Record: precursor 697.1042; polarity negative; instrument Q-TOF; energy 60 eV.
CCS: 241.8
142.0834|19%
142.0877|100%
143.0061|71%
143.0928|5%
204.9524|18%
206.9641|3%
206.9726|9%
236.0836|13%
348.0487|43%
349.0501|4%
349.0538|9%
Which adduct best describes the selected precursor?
[2M-H]-
Neutral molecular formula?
C14H17ClFNO4S
MS2 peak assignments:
142.0877 C7H12NO2-
Output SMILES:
CC1CN(S(=O)(=O)Cc2c(F)cccc2Cl)CCC1C(=O)O
